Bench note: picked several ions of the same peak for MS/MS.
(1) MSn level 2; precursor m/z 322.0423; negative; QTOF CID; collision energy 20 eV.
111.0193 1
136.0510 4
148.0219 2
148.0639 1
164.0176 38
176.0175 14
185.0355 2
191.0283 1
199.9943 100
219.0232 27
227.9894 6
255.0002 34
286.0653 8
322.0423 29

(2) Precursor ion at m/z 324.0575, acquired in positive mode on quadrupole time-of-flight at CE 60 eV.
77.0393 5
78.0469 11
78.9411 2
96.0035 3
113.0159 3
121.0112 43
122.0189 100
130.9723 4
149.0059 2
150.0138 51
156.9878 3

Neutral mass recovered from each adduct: 323.0496 from 322.0423 as [M-H]-, 323.0502 from 324.0575 as [M+H]+.
Question: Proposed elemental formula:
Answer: C14H14ClN3O2S
Question: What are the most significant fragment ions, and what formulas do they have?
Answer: from the [M-H]- precursor, 286.0653 C14H12N3O2S-, 199.9943 C8H7ClNOS-, 176.0175 C9H6NOS-, 164.0176 C8H6NOS-, 136.0510 C6H6N3O-
Question: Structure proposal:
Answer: O=C(NCc1nc(C2CC2)no1)C1CC1c1ccc(Cl)s1
